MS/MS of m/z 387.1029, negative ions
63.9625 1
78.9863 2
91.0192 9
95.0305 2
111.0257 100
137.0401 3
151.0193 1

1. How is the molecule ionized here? [M-H]-
2. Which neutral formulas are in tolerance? C16H21FN2O6S (-0.7 ppm), C18H25ClO5S (-2.4 ppm), C16H24ClF3O3S (+3.9 ppm), C15H16N8O3S (+9.2 ppm); 160 CHNOPSFCl formulas within 10 ppm
3. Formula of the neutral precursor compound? C16H21FN2O6S
4. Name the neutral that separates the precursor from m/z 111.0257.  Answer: C10H16N2O5S
5. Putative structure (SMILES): C1CC(N(CC(=O)O)C(=O)COc2ccccc2F)CCN1S(C)(=O)=O
6. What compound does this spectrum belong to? 2-[2-(2-fluorophenoxy)-N-(1-methanesulfonylpiperidin-4-yl)acetamido]acetic acid
7. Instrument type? Bruker timsTOF Pro 2
8. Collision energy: 60 eV
9. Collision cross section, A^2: 185.2
